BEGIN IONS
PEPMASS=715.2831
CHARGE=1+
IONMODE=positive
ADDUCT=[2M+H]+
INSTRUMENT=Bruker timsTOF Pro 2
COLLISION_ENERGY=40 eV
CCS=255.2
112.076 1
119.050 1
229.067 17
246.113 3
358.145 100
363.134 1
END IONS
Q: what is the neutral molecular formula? C20H20FNO4
Please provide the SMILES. c1(C(=O)N2CCC(C(=O)O)CC2)cccc(COc2cccc(F)c2)c1
